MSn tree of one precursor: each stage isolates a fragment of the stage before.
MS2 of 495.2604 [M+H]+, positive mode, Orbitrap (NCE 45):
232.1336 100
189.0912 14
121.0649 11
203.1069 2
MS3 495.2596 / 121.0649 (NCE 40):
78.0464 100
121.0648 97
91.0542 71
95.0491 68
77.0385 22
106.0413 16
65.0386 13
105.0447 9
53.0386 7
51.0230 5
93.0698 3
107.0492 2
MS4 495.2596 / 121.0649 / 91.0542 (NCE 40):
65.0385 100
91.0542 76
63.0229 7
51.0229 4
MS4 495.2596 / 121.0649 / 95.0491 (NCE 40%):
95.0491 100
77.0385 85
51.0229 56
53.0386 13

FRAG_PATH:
C27H35N4O5+, minus C19H26N4O4 gives C8H9O+, minus CH2O gives C7H7+
C27H35N4O5+, minus C19H26N4O4 gives C8H9O+, minus C2H2 gives C6H7O+
What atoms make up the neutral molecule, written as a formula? C27H34N4O5
What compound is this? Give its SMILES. COc1ccc(C(=O)C2CCN(CC(=O)N(Cc3nc4c(c(=O)[nH]3)COCC4)CC3CC3)CC2)cc1
Proposed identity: NVP-TNKS656
